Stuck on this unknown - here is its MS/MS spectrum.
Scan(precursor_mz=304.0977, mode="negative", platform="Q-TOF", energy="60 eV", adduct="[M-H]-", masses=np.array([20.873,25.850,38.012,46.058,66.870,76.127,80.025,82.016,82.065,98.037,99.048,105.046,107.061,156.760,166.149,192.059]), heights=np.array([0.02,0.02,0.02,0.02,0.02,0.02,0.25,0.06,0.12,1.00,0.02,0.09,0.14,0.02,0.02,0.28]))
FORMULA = C14H16ClN5O
SMILES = O=C(Cn1cnnn1)NC1(c2cccc(Cl)c2)CCCC1
